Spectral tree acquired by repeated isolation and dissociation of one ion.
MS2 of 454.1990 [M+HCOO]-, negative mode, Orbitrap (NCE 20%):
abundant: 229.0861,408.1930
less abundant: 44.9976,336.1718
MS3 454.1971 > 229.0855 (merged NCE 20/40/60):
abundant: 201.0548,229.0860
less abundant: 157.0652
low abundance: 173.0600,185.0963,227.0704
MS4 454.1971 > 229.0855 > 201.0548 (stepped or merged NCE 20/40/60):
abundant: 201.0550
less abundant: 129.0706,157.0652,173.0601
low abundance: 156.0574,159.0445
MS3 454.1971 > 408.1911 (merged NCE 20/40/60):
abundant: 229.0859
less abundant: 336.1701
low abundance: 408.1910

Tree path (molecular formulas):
C24H28N3O6- -(CH2O2)-> C23H26N3O4-
{"formula": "C23H27N3O4", "smiles": "CC(Oc1ccc2c3c(c(=O)oc2c1C)CCCC3)C(=O)NCCCn1ccnc1", "name": "N-[3-(1H-imidazol-1-yl)propyl]-2-[(4-methyl-6-oxo-7,8,9,10-tetrahydro-6H-benzo[c]chromen-3-yl)oxy]propanamide"}
